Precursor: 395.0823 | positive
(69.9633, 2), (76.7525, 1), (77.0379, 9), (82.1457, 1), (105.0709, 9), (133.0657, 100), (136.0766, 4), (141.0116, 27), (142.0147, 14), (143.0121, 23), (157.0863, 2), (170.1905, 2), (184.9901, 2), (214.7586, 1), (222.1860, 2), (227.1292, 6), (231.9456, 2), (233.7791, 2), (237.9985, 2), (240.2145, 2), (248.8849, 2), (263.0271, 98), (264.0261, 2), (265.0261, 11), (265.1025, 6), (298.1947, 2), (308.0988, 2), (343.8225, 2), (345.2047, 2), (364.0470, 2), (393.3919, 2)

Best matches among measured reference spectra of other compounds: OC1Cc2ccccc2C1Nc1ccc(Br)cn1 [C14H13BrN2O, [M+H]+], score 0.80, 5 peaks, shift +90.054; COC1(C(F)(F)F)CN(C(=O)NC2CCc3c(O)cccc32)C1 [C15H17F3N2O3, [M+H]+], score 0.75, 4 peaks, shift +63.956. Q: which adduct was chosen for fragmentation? [M+H]+. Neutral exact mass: 394.0754. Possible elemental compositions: C18H19ClN2O4S (-1.0 ppm), C12H19F4N2O4PS (+2.8 ppm), C13H22ClF3N2O2S2 (-3.3 ppm), C14H19ClN2O9 (-7.3 ppm); 212 CHNOPSFCl formulas within 10 ppm. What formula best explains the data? C18H19ClN2O4S. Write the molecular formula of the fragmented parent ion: C18H20ClN2O4S+. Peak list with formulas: 133.0657 C9H9O+, 105.0709 C8H9+, 77.0379 C6H5+. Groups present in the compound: sulfone; urea; benzene ring; aryl chloride. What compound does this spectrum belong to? 1-[(3-chloro-4-methanesulfonylphenyl)methyl]-3-(2-methyl-2,3-dihydro-1-benzofuran-3-yl)urea. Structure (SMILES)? CC1Oc2ccccc2C1NC(=O)NCc1ccc(S(C)(=O)=O)c(Cl)c1. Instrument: Bruker timsTOF Pro 2. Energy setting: 20/40/60 eV combined. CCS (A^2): 180.1.
